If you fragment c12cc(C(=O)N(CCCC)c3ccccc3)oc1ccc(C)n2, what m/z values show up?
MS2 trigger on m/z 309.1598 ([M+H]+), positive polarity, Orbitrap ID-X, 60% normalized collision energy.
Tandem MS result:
57.0698	47	C4H9+
79.0541	106	C6H7+
104.0494	224	C7H6N+
105.0573	109	C7H7N+
106.0651	183	C7H8N+
122.0601	45	C7H8NO+
124.0757	68
133.0523	295	C8H7NO+
134.0601	999	C8H8NO+
160.0394	65	C9H6NO2+
162.0552	60	C9H8NO2+
223.0869	54	C14H11N2O+
224.0948	120	C14H12N2O+
225.1027	52	C14H13N2O+
235.0870	39	C15H11N2O+
253.0975	137	C15H13N2O2+
